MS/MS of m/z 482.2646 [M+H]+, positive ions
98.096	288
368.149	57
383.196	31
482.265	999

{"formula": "C27H35N3O5", "groups": "amide; methoxy; tertiary amine; benzene ring; piperidine", "smiles": "CCC(=O)N1CCOc2c(cc(-c3cc(OC)cc(OC)c3)cc2C(=O)NC2CCCN(C)C2)C1", "instrument": "Orbitrap ID-X", "collision_energy": "NCE 20%"}
